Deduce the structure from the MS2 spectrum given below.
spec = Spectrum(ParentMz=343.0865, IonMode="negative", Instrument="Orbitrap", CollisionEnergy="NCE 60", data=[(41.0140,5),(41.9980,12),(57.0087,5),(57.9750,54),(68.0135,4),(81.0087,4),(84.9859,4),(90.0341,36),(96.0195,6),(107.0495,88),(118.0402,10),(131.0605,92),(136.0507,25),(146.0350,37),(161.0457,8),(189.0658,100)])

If [M-H]- is correct, the neutral compound is 343.0865 + 1.0073 = 344.0938 Da.
Exam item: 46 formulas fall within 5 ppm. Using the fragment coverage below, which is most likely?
C11H17ClN8OS +0.9 ppm, 100%
C10H17N8O2PS +1.4 ppm, 100%
C16H16N4O3S -1.6 ppm, 100%
Tie-break: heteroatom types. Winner C16H16N4O3S (-1.6 ppm, RDBE 11); runner-up C11H17ClN8OS needs more element kinds.
Proposed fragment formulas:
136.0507 C6H6N3O-, loss of C10H9NO2S
118.0402 C6H4N3-, loss of C10H11NO3S
107.0495 C7H7O-, loss of C9H8N4O2S
90.0341 C6H4N-, loss of C10H11N3O3S
84.9859 C2HN2S-, loss of C14H14N2O3
57.9750 CNS-, loss of C15H15N3O3
57.0087 CHN2O-, loss of C15H14N2O2S
41.9980 CNO-, loss of C15H15N3O2S; cyanate
41.0140 CHN2-, loss of C15H14N2O3S
Identification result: N-[(2-isonicotinoylhydrazino)carbothioyl]-2-(3-methylphenoxy)acetamide (C16H16N4O3S) with SMILES Cc1cccc(OCC(=O)NC(=S)NNC(=O)c2ccncc2)c1.
